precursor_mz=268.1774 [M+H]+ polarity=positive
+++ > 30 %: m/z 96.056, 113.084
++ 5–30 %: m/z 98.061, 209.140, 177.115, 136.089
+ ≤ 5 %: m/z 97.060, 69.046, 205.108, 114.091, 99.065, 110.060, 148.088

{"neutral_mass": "267.1695", "formula": "C12H21N5O2", "fragments": "209.140 C10H17N4O+, 177.115 C9H13N4+, 136.089 C7H10N3+, 98.061 C5H8NO+, 96.056 C4H6N3+", "groups": "amide; methoxy; tertiary amine; pyrrolidine", "name": "2-(methoxymethyl)-N-methyl-1-[(2-methyl-2H-1,2,3-triazol-4-yl)methyl]pyrrolidine-2-carboxamide", "smiles": "CNC(=O)C1(COC)CCCN1Cc1cnn(C)n1", "instrument": "Bruker timsTOF Pro 2", "collision_energy": "40 eV", "ccs": "160.8"}
